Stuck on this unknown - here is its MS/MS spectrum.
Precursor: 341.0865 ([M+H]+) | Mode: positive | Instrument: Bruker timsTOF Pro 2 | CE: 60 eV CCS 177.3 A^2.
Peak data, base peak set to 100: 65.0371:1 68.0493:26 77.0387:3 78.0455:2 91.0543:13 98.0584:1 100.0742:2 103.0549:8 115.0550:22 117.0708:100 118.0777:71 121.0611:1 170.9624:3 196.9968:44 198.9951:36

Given [M+H]+, one obtains M = 341.0865 - 1.0073 = 340.0792 Da.
The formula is C15H21BrN2O2 (+1.7 ppm, RDBE 6).
Going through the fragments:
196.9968 C9H10Br+, loss of C6H12N2O2
118.0777 C9H10+, loss of C6H12BrN2O2
117.0708 C9H9+, loss of C6H13BrN2O2
115.0550 C9H7+, loss of C6H15BrN2O2
103.0549 C8H7+, loss of C7H15BrN2O2
91.0543 C7H7+, loss of C8H15BrN2O2; benzyl/tropylium
68.0493 C4H6N+, loss of C11H16BrNO2
Match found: C15H21BrN2O2 / c1(Br)cc(C)c(CNC(=O)C2CC(OC)CN2)c(C)c1
A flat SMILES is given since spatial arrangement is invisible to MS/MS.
